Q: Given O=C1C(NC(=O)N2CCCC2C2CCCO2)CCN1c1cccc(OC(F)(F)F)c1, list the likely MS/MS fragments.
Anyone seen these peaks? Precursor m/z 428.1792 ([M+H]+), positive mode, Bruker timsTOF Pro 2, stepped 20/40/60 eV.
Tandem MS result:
70.065;78 [C4H8N+]
96.081;57 [C6H10N+]
123.081;75 [C8H11O+]
124.112;83 [C8H14N+]
140.108;1000 [C8H14NO+]
142.123;374 [C8H16NO+]
168.103;515
428.180;674 [C20H25F3N3O4+]
Collision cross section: 199.0
